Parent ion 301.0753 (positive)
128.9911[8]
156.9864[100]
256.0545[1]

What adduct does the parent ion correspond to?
[M+H]+
State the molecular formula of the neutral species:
C13H14ClFN2O3
Formula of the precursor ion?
C13H15ClFN2O3+
Write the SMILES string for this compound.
NC(=O)C1(O)CCCN(C(=O)c2ccc(Cl)cc2F)C1
Name:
1-(4-chloro-2-fluorobenzoyl)-3-hydroxypiperidine-3-carboxamide
Instrument:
Bruker timsTOF Pro 2
Collision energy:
40 eV
CCS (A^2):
161.5
